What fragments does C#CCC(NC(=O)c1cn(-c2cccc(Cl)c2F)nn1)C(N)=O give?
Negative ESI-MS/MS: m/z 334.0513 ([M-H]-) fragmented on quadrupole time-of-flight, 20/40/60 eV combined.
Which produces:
picco 94.0295: 3 "C5H4NO-"
picco 95.0608: 7 "C5H7N2-"
picco 122.0130: 18
picco 126.0221: 3
picco 136.0410: 5
picco 137.0360: 20 "C6H5N2O2-"
picco 154.0065: 3
picco 161.0355: 17
picco 168.0015: 100
picco 168.9980: 9
picco 189.9945: 58
picco 277.0631: 4
picco 286.0364: 2
